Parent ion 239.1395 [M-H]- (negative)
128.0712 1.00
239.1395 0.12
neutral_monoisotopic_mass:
240.1474
Formulas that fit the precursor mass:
C7H21ClN6O (+1.0 ppm), C12H20N2O3 (-2.6 ppm), C12H23ClF2 (+4.8 ppm); 5 CHNOPSFCl formulas within 5 ppm
Candidate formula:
C12H20N2O3
Main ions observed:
128.0712 C6H10NO2-
Give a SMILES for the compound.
C1(NC(=O)N2CCCC(C(=O)O)C2)CCCC1
Which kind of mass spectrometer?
Orbitrap ID-X
Collision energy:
NCE 15/20/60 merged
